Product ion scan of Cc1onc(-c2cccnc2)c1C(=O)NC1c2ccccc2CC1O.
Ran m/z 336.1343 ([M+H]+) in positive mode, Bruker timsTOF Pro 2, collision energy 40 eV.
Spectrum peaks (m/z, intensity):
{"peaks": [[204.077,46,"C10H10N3O2+"],[187.051,5,"C10H7N2O2+"],[159.056,7,"C9H7N2O+"],[145.040,50,"C8H5N2O+"],[133.065,100,"C9H9O+"],[131.061,3,"C8H7N2+"],[117.045,2,"C7H5N2+"],[115.055,14,"C9H7+"],[106.029,2],[105.070,43,"C8H9+"],[103.055,5,"C8H7+"],[91.055,10,"C7H7+"],[79.055,6,"C6H7+"],[79.042,4,"C5H5N+"],[78.034,3,"C5H4N+"],[77.039,4,"C6H5+"]]}
